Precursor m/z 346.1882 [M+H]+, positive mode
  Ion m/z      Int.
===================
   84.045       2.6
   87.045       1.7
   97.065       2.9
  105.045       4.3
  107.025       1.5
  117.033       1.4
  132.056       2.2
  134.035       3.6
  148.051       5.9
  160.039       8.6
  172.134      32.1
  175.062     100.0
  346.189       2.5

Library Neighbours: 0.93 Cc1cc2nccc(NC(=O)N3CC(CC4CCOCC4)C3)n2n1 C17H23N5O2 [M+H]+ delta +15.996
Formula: C17H23N5O3
Precursor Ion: C17H24N5O3+
Fragments: 175.062 C8H7N4O+; 172.134 C9H18NO2+
Smiles: c1cnc2cc(C)nn2c1NC(=O)N1CC(C)OC2(CCOCC2)C1
Instrument: Bruker timsTOF Pro 2
Collision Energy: stepped 20/40/60 eV
Ccs: 186.7
